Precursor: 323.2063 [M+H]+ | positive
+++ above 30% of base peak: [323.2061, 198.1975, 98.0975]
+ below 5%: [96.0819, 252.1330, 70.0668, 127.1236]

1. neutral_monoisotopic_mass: 322.1980
2. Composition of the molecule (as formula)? C14H25F3N4O
3. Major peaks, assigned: 198.1975 C11H24N3+, 98.0975 C6H12N+, 96.0819 C6H10N+
4. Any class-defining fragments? 70.0668 = pyrrolinium (proline/pyrrolidine immonium)
5. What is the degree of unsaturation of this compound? 3
6. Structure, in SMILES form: CN1CCC(N2CCC(N(C)C(=O)NCC(F)(F)F)C2)CC1
7. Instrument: Bruker timsTOF Pro 2
8. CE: stepped 20/40/60 eV
9. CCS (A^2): 171.1
